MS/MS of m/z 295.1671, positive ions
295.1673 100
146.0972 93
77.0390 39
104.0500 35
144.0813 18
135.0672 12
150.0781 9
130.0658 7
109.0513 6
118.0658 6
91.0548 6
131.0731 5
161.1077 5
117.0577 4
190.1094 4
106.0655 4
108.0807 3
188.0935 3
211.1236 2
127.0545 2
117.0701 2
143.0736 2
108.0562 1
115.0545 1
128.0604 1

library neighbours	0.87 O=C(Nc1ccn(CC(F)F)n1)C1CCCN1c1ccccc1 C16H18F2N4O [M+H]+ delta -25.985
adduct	[M+H]+
formula	C16H18N6
smiles	Cc1cc(NC2CCN(c3ccccc3)C2)n2ncnc2n1
instrument	Bruker timsTOF Pro 2
collision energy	stepped 20/40/60 eV
ccs	175.4
